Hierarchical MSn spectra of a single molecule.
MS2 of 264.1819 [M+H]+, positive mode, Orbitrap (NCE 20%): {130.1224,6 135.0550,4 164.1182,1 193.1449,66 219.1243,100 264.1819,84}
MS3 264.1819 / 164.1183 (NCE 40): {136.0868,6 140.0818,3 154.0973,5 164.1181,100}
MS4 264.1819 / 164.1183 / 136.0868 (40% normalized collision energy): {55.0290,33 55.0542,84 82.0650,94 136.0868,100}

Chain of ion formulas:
C13H22N5O+, minus C4H8N2O gives C9H14N3+, minus C2H4 gives C7H10N3+
Formula: C13H21N5O
Smiles: CCNC(=O)N1CCCC(c2nnc3n2CCC3)C1
